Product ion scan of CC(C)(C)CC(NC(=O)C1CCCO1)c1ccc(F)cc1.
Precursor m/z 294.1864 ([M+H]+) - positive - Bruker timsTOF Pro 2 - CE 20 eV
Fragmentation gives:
strong (>30%): 109.0453 116.0710 123.0609
medium (5-30%): 71.0494 179.1236 294.1874
weak (<5%): 88.0761
CCS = 171.4
